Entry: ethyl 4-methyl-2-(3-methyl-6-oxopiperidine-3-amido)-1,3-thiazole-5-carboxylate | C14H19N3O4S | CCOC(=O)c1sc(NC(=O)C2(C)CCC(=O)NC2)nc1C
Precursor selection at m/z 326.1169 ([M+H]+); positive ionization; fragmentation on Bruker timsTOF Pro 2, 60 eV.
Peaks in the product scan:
73.0114	64
88.0218	60
114.0011	56 "C4H4NOS+"
115.0329	257 "C4H7N2S+"
141.0123	144 "C5H5N2OS+"
159.0227	999
171.0228	127
185.0019	364 "C6H5N2O3S+"
Ion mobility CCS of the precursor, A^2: 179.6
